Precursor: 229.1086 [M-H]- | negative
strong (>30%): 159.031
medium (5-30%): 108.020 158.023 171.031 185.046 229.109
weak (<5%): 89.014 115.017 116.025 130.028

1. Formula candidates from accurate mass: C12H22S2 (-1.8 ppm), C7H14F4N4 (+1.8 ppm), C11H18O5 (+2.0 ppm), C12H14N4O (-3.8 ppm)
2. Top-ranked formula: C12H14N4O
3. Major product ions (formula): 185.046 C9H5N4O-; 171.031 C8H3N4O-; 159.031 C7H3N4O-; 158.023 C7H2N4O-; 130.028 C6H2N4-
4. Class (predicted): Organoheterocyclic compounds / Imidazopyrazines
5. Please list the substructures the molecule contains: imidazole; alkyne
6. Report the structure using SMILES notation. C(C)C(CC)n1c(=O)[nH]c2ncc(C#C)nc21
7. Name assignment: Tirasemtiv
8. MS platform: Orbitrap ID-X
9. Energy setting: NCE 45%
